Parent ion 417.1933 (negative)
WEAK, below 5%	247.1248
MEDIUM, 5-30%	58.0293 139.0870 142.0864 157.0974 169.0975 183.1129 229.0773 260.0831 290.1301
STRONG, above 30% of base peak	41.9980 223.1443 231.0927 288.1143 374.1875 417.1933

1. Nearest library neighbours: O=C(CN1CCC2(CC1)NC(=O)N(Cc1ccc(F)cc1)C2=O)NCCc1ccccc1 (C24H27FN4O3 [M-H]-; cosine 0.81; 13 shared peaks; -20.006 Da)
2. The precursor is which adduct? [M-H]-
3. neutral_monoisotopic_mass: 418.2016
4. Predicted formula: C21H27FN4O4
5. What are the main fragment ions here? 374.1875 C20H25FN3O3-; 223.1443 C12H19N2O2-; 41.9980 CNO-
6. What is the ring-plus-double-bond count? 10
7. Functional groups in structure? amide, imide, tertiary amine, urea, benzene ring, piperidine, aryl fluoride
8. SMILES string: O=C(CN1CCC2(CC1)NC(=O)N(Cc1ccc(F)cc1)C2=O)NCC1CCCO1
9. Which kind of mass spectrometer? Orbitrap ID-X
10. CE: NCE 45%
